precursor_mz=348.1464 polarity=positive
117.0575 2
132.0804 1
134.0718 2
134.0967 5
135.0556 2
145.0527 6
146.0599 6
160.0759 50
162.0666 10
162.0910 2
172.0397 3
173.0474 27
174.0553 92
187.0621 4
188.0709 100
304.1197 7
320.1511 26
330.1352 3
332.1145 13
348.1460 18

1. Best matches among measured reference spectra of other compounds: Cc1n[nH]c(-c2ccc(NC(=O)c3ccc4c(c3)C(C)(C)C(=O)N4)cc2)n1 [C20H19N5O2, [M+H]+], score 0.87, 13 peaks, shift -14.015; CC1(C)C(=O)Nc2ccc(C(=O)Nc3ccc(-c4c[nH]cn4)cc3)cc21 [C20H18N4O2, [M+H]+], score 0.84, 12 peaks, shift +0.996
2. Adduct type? [M+H]+
3. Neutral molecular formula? C19H17N5O2
4. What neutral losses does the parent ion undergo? CO (carbon monoxide) to 320.1511
5. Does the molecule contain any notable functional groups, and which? amide, lactam, benzene ring
6. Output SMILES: CC1(C)C(=O)Nc2ccc(C(=O)Nc3ccc(-n4cncn4)cc3)cc21
7. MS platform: Bruker timsTOF Pro 2
8. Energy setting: 40 eV
9. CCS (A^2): 203.6
